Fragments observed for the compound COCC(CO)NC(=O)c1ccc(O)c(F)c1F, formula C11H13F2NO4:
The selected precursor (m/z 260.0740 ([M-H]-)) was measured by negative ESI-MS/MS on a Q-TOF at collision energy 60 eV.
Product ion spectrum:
129.015 1.00 [C6H3F2O-]
154.011 0.40 [C7H2F2NO-]
109.010 0.37
128.008 0.32 [C6H2F2O-]
89.003 0.24 [C6HO-]
106.010 0.11 [C6HFN-]
108.002 0.09 [C6HFO-]
134.004 0.09 [C7HFNO-]
86.004 0.06
81.015 0.05 [C5H2F-]
80.007 0.05 [C5HF-]
87.995 0.03 [C6O-]
CCS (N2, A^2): 156.1
